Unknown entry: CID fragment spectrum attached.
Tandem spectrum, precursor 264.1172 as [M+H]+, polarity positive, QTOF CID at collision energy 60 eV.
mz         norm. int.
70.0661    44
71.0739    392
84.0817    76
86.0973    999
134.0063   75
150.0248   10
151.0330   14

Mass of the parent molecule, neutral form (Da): 263.1092
What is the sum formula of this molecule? C13H17N3OS
Any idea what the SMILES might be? C(C)C(C(=O)Nc1nccc2sccc12)N(C)C
